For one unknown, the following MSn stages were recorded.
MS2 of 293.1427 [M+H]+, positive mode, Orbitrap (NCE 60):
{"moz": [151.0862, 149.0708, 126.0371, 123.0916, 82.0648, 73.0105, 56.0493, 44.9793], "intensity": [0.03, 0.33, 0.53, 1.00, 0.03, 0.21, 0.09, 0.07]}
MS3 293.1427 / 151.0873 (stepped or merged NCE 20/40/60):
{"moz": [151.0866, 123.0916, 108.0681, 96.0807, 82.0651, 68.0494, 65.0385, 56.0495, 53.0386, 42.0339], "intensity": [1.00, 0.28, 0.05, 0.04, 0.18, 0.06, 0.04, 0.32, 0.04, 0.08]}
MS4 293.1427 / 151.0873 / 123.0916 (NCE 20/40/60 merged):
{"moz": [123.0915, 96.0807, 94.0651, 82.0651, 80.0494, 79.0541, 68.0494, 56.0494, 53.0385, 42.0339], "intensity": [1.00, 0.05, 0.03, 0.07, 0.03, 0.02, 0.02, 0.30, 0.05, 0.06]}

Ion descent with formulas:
C14H21N4OS+, minus C6H10N2S gives C8H11N2O+, minus CO gives C7H11N2+
Formula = C14H20N4OS
Smiles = Cc1csc(C(C)NC(=O)Cc2c(C)nn(C)c2C)n1
